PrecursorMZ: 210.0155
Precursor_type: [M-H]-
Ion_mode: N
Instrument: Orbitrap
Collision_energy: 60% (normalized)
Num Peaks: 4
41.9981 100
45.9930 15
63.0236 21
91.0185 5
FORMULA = C7H5N3O5
PRECURSOR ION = C7H4N3O5-
RDBE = 7
CLASS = Benzene and substituted derivatives / Nitrobenzenes
GROUPS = amide, nitro, benzene ring
NAME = 3,5-Dinitrobenzamide
SMILES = NC(=O)c1cc([N+](=O)[O-])cc([N+](=O)[O-])c1
